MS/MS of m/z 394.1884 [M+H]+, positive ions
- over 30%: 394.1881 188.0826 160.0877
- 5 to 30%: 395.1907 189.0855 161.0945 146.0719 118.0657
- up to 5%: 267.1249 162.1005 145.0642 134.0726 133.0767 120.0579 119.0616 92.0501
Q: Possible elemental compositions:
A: C21H23N5O3 (+2.6 ppm), C21H23F4N3 (-4.3 ppm), C15H28ClN5O5 (+8.2 ppm); 80 CHNOPSFCl formulas within 10 ppm
Q: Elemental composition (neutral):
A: C21H23N5O3
Q: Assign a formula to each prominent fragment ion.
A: 188.0826 C10H10N3O+; 160.0877 C9H10N3+; 146.0719 C8H8N3+; 118.0657 C8H8N+; 92.0501 C6H6N+
Q: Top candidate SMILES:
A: Cc1cc(C(=O)N2CC(C(=O)N(C)C)Oc3ccccc32)c2c(C)nn(C)c2n1
Q: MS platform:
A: Bruker timsTOF Pro 2
Q: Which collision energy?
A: stepped 20/40/60 eV
Q: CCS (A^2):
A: 190.6
